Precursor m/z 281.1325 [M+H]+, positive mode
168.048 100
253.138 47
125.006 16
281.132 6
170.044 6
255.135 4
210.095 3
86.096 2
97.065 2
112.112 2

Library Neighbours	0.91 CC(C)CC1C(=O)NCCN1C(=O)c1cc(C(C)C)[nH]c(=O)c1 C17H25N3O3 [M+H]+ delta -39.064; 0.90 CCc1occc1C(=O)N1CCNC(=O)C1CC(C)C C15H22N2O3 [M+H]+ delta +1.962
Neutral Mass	280.1245
Formula	C14H20N2O2S
Smiles	CCCC1(C)C(=O)NCCN1C(=O)c1ccc(C)s1
Instrument	Bruker timsTOF Pro 2
Collision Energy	20 eV
Ccs	162.2
